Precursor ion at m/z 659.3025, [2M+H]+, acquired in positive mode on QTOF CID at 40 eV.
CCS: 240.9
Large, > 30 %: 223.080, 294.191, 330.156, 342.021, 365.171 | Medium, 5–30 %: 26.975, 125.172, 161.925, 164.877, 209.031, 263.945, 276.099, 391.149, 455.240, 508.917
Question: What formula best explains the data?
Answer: C16H19N5O3
Question: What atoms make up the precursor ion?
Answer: C32H39N10O6+
Question: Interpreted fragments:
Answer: 330.156 C16H20N5O3+
